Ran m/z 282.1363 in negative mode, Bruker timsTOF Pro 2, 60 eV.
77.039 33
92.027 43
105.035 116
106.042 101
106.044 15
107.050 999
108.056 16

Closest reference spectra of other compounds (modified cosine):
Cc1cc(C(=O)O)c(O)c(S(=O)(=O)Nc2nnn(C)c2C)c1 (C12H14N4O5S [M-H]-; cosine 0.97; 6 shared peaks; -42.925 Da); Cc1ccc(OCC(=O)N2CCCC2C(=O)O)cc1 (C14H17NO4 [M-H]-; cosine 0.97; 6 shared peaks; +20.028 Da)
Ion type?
[M-H]-
Molecule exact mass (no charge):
283.1433
Formula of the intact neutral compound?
C15H17N5O
Top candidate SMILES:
n1c(C)cc(NCCOc2ccc(C)cc2)n2ncnc12
